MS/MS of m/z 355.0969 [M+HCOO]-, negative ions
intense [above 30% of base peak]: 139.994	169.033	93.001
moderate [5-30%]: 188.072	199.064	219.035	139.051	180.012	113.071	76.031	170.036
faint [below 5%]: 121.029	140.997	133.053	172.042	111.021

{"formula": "C14H18N2O4S", "precursor_ion": "C15H19N2O6S-", "fragments": "188.072 C11H10NO2-; 180.012 C8H6NO2S-; 169.033 C8H9O2S-; 139.994 C6H4O2S-; 139.051 C6H7N2O2-; 113.071 C5H9N2O-; 93.001 C2H5O2S-; 76.031 C6H4-", "rdbe": "7", "smiles": "O=S(=O)(CC)c1ccc(C(=O)N2CCCC2C(N)=O)cc1", "name": "(2S)-1-[4-(ethanesulfonyl)benzoyl]pyrrolidine-2-carboxamide", "instrument": "Bruker timsTOF Pro 2", "collision_energy": "60 eV", "ccs": "174.3"}
